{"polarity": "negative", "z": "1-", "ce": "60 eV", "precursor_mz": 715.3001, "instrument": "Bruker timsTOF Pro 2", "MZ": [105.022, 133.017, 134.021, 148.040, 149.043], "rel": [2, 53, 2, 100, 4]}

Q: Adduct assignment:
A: [2M-H]-
Q: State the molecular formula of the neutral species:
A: C19H22N2O5
Q: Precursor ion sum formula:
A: C38H43N4O10-
Q: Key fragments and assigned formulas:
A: 148.040 C8H6NO2-
Q: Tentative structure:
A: COc1cc(C#N)ccc1OCC(=O)N1C(C(=O)O)CC2CCCCC21
Q: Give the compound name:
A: 1-[2-(4-cyano-2-methoxyphenoxy)acetyl]-octahydro-1H-indole-2-carboxylic acid
